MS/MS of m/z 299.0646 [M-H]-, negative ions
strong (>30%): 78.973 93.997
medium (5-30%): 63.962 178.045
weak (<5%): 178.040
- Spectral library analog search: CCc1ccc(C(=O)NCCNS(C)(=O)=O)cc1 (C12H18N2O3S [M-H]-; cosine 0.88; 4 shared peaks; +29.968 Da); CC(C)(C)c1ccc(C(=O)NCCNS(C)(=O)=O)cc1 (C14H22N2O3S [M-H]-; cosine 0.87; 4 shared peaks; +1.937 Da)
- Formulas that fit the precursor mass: C11H16N4O2S2 (+1.4 ppm), C8H17FN4O3S2 (-2.4 ppm), C9H21N2O3PS2 (-4.1 ppm), C12H16ClF3O3 (-7.1 ppm), C13H14F2N2O2S (-8.4 ppm); 54 CHNOPSFCl formulas within 10 ppm
- Anyone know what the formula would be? C11H16N4O2S2
- Peak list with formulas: 178.045 C8H8N3S-, 93.997 CH4NO2S-, 78.973 HNO2S-, 63.962 O2S-
- Groups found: sulfonamide; thiophene; pyrimidine
- Write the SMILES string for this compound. c1(C)csc2nc(C)nc(NCCNS(C)(=O)=O)c12
- Instrument: Bruker timsTOF Pro 2
- Energy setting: 60 eV
- CCS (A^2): 166.3
